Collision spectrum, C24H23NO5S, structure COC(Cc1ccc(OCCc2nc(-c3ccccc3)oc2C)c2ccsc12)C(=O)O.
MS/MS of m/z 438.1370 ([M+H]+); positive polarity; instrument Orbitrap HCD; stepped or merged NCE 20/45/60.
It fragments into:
strong (>30%): 43.018 104.049 186.091
medium (5-30%): 83.049 105.033 144.081 172.076 187.099 438.139
weak (<5%): 95.049
